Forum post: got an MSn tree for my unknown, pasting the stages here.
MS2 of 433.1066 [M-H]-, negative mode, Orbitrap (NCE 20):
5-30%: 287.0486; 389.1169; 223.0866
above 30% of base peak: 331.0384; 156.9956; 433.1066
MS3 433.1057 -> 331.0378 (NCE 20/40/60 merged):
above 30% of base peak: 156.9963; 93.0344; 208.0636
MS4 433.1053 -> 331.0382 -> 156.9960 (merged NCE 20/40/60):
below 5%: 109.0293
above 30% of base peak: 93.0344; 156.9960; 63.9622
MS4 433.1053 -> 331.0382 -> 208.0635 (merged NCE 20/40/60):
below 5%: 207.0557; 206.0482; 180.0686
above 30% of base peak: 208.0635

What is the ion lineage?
C20H21N2O7S- -(C5H10O2)-> C15H11N2O5S- -(C9H6N2O2)-> C6H5O3S-
formula	C20H22N2O7S
class	Benzoic acids and derivatives
smiles	CC(C)(C)C(=O)Oc1ccc(S(=O)(=O)Nc2ccccc2C(=O)NCC(=O)O)cc1
name	Sivelestat
